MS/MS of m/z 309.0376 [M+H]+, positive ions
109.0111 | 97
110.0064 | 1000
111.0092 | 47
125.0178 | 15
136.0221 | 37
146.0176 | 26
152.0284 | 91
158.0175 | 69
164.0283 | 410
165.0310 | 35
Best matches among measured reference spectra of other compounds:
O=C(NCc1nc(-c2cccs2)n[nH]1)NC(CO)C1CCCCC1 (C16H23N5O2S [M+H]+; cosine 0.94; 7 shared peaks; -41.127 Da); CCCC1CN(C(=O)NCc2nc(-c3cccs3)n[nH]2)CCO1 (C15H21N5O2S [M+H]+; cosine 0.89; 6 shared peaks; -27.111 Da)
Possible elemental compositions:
C18H9FO2S (-1.3 ppm), C13H10ClFN4S (+1.5 ppm), C8H14ClFO9 (-2.3 ppm), C18H6F2O3 (+5.9 ppm), C16H8F4S (+6.6 ppm); 90 CHNOPSFCl formulas within 10 ppm
Identify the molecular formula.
C13H10ClFN4S
What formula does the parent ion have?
C13H11ClFN4S+
What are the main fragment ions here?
164.0283 C7H6N3S+, 158.0175 C7H6ClFN+, 152.0284 C6H6N3S+
functional_groups:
aniline nitrogen; benzene ring; thiophene; aryl fluoride; aryl chloride
Identify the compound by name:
2-chloro-4-fluoro-N-{[3-(thiophen-2-yl)-1H-1,2,4-triazol-5-yl]methyl}aniline
SMILES:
Fc1ccc(NCc2nc(-c3cccs3)n[nH]2)c(Cl)c1
Which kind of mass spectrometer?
Bruker timsTOF Pro 2
Which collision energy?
40 eV
CCS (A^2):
167.0
